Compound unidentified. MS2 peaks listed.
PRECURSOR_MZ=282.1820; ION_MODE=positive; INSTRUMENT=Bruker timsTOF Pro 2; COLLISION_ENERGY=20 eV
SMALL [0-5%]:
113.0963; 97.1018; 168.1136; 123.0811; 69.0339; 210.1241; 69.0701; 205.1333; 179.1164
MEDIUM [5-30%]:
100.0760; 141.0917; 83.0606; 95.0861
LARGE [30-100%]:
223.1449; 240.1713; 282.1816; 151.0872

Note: [M+H]+ assumed; M = 282.1820 - 1.0073 = 281.1747 Da.
There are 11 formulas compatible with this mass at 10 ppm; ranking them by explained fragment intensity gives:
C14H23N3O3 +2.8 ppm, 99%
C8H24N7O2P +6.5 ppm, 86%
C9H24ClN7O +5.8 ppm, 74%
C11H24FN3O4 -1.3 ppm, 13%
The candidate C14H23N3O3 wins on explained fragment intensity; error +2.8 ppm, RDBE 5.
Product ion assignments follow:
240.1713 C12H22N3O2+, loss of ketene (C2H2O)
223.1449 C12H19N2O2+, loss of C2H5NO
168.1136 C8H14N3O+, loss of C6H10O2
151.0872 C8H11N2O+, loss of C6H13NO2
113.0963 C7H13O+, loss of C7H11N3O2
100.0760 C5H10NO+, loss of C9H14N2O2
97.1018 C7H13+, loss of C7H11N3O3
95.0861 C7H11+, loss of C7H13N3O3
83.0606 C4H7N2+, loss of C10H17NO3
Annotation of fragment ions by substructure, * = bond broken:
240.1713 *NC(C)(C)c1noc(C2CCOC2C(C)C)n1
223.1449 *C(C)(C)c1noc(C2CCOC2C(C)C)n1
113.0963 *C1CCOC1C(C)C
100.0760 *C(C)(C)NC(C)=O
Taken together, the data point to CC(=O)NC(C)(C)c1noc(C2CCOC2C(C)C)n1 (C14H23N3O3).
